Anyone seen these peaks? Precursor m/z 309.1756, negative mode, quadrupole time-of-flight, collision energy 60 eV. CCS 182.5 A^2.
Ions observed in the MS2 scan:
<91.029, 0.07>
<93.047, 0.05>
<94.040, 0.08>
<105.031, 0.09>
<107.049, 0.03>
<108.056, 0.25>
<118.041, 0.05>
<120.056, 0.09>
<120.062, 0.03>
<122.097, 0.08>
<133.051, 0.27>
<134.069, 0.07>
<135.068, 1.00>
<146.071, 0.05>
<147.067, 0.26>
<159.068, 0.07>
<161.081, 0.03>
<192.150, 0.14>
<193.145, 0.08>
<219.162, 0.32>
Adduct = [M-H]-
Formula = C15H26N4OS
Groups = alcohol, aniline nitrogen, thioether, pyrimidine
Smiles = CC(C)(C)CC(CO)Nc1cc(N2CCSCC2)ncn1
